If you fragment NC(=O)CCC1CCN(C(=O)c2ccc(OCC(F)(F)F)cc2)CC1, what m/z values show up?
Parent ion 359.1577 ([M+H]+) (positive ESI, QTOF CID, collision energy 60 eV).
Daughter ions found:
203.032 (999, C9H6F3O2+), 111.024 (904), 83.029 (541), 175.037 (294, C8H6F3O+), 127.036 (251, C7H5F2+), 92.026 (245, C6H4O+), 77.039 (92, C6H5+), 125.040 (90), 95.029 (47), 97.045 (42)
Collision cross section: 184.9
